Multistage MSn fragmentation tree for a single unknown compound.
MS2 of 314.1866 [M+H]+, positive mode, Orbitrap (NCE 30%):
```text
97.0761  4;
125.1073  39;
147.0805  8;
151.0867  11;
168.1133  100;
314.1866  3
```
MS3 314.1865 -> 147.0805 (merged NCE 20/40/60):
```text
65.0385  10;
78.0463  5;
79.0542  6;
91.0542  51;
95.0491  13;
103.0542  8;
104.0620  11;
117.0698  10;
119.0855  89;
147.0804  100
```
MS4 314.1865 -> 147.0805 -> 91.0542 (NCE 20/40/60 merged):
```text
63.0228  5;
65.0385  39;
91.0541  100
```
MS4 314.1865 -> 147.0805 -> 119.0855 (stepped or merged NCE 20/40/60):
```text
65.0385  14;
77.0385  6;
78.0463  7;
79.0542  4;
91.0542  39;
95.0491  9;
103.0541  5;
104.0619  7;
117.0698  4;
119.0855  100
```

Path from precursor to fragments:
C18H24N3O2+ -(C8H13N3O)-> C10H11O+ -(C3H4O)-> C7H7+
C18H24N3O2+ -(C8H13N3O)-> C10H11O+ -(CO)-> C9H11+
1. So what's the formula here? C18H23N3O2
2. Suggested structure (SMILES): CCn1nc(C)c(C(=O)NC2COc3c2ccc(C)c3C)c1C
